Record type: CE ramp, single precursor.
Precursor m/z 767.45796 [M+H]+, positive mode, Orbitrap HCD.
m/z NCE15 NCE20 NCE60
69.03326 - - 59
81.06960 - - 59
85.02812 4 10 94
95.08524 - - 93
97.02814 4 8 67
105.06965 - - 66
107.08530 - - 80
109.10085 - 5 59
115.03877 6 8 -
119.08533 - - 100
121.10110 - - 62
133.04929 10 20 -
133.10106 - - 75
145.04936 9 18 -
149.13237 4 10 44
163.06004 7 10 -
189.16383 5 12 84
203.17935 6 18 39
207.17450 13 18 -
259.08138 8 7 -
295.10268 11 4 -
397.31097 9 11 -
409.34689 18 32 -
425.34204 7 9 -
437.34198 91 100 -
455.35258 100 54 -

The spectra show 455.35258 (C30H47O3+) as the strongest signal at low energy, with 119.08533 (C9H11+) taking its place at high energy.
fragments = 455.35258 C30H47O3+; 437.34198 C30H45O2+; 409.34689 C29H45O+; 397.31097 C27H41O2+; 295.10268 C11H19O9+; 207.17450 C14H23O+; 203.17935 C15H23+; 189.16383 C14H21+
formula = C41H66O13
np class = Terpenoids; Triterpenoids; Oleanane triterpenoids
name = Cauloside C
smiles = CC1(C)CCC2(C(=O)O)CCC3(C)C(=CCC4C5(C)CCC(OC6OCC(O)C(O)C6OC6OC(CO)C(O)C(O)C6O)C(C)(CO)C5CCC43C)C2C1
reported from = Hedera taurica, Caulophyllum thalictroides and 10 more
